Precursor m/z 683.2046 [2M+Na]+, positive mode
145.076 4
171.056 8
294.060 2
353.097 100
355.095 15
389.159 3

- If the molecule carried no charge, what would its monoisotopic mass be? 330.1072
- Candidate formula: C14H22N2O3S2
- Name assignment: 2-[1-(5-tert-butylthiophene-2-sulfonamido)cyclobutyl]acetamide
- Structure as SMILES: CC(C)(C)c1ccc(S(=O)(=O)NC2(CC(N)=O)CCC2)s1
- Which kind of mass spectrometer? Bruker timsTOF Pro 2
- Collision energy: 60 eV
- CCS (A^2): 253.5
